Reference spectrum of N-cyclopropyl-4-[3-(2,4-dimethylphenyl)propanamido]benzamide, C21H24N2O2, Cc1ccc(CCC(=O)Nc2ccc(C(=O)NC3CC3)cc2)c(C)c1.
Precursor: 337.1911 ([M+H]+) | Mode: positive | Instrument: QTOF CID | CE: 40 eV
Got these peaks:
intense [> 30 %] at m/z 120.0451.
moderate [5–30 %] at m/z 92.0497, 119.0861.
CCS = 260.9
